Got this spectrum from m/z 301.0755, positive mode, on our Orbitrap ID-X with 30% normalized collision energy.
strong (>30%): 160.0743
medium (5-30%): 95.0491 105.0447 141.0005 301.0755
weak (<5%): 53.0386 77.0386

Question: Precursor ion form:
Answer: [M+H]+
Question: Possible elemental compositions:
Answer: C14H12N4O2S (+0.4 ppm), C22H8N2 (-1.7 ppm), C10H15ClF2N2O4 (-2.1 ppm), C12H14FN2O4P (+2.3 ppm); 25 CHNOPSFCl formulas within 5 ppm
Question: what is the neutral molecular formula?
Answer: C14H12N4O2S
Question: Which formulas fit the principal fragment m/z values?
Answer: 160.0743 C8H8N4+, 141.0005 C6H5O2S+
Question: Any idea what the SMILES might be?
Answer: Nc1nc(-c2ccccc2)nn1S(=O)(=O)c1ccccc1
